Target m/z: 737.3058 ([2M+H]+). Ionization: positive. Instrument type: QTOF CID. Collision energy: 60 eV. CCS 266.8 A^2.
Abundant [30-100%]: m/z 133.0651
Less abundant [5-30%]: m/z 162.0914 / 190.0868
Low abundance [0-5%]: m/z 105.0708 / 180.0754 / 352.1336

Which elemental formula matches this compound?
C19H20N4O4
Any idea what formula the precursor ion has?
C38H41N8O8+
SMILES:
Cc1cc(C)cc(C(=O)NCC(=O)Nc2cc(C(N)=O)cc(C(N)=O)c2)c1
Name:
5-{2-[(3,5-dimethylphenyl)formamido]acetamido}benzene-1,3-dicarboxamide
